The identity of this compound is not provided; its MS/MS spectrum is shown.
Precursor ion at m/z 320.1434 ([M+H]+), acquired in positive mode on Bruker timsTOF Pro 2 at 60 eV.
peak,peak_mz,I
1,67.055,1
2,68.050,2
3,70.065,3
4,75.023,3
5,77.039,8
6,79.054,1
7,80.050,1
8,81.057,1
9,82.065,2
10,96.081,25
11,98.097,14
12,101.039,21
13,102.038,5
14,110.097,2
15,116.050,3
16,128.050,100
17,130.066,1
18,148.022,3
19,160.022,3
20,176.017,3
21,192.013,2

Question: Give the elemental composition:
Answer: C16H21N3O2S
Question: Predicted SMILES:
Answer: c1cc(S(=O)(=O)N2CCCC(C)C2CN)c2ncccc2c1
